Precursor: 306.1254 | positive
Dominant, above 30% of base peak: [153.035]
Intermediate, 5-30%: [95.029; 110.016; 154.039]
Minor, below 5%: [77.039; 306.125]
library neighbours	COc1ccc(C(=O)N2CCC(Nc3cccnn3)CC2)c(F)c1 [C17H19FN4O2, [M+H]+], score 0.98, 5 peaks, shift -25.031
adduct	[M+H]+
candidate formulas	C16H20NO3P (+0.1 ppm), C15H16FN3O3 (+1.8 ppm), C12H17F2N3O4 (-1.9 ppm), C13H16ClN7 (+8.4 ppm), C10H22F3N3S2 (-8.5 ppm); 41 CHNOPSFCl formulas within 10 ppm
formula	C15H16FN3O3
precursor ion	C15H17FN3O3+
name	3-[1-(2-fluoro-4-methoxybenzoyl)pyrrolidin-2-yl]-5-methyl-1,2,4-oxadiazole
smiles	COc1ccc(C(=O)N2CCCC2c2noc(C)n2)c(F)c1
instrument	Bruker timsTOF Pro 2
collision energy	stepped 20/40/60 eV
ccs	164.8
